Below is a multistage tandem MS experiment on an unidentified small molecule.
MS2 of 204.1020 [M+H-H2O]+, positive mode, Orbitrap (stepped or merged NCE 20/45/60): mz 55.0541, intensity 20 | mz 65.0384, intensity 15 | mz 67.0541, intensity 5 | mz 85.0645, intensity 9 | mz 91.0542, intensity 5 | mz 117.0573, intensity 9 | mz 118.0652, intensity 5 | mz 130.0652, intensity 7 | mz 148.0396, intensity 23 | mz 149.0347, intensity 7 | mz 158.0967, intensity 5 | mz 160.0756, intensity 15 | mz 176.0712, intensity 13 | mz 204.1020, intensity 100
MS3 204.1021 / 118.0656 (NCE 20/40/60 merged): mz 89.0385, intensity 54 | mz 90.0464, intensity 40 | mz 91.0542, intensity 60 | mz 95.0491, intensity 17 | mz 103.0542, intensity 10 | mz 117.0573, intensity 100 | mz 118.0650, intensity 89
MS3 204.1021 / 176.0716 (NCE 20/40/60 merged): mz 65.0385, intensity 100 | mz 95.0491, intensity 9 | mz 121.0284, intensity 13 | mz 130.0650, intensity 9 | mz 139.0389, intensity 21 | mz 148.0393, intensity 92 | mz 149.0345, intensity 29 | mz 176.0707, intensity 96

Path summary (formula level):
C12H14NO2+, minus C4H6O2 gives C8H8N+
C12H14NO2+, minus C2H4 gives C10H10NO2+
FORMULA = C12H15NO3
SMILES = O=C(O)c1ccc(N2CCC(O)CC2)cc1
